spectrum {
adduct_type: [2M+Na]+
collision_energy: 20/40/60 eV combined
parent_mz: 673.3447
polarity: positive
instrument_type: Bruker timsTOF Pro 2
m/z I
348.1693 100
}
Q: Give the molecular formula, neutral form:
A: C19H23N3O2
Q: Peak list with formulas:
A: 348.1693 C19H23N3NaO2+
